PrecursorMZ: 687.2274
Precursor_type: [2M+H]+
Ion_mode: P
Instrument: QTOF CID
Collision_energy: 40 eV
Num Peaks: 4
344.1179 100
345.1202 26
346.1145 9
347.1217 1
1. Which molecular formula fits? C16H17N5O2S
